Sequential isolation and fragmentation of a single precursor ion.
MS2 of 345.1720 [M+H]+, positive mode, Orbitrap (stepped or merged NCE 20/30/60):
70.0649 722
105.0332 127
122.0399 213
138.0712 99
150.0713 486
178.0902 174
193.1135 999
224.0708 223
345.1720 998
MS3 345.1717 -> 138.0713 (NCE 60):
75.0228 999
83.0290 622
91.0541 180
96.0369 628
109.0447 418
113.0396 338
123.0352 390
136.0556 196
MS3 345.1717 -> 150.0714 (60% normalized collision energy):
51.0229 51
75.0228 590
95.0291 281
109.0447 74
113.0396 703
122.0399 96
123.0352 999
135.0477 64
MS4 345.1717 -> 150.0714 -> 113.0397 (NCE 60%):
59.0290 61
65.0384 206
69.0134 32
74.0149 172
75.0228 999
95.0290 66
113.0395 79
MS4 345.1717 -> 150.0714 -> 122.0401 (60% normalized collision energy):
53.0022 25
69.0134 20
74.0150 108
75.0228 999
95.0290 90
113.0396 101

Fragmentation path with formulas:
C18H22FN4O2+ -(C10H13N3O2)-> C8H9FN+
C18H22FN4O2+ -(C9H13N3O2)-> C9H9FN+ -(C2H4)-> C7H5FN+
{"formula": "C18H21FN4O2", "smiles": "CC(=NNC(=O)CN1CCN(c2ccc(F)cc2)CC1)c1ccco1"}
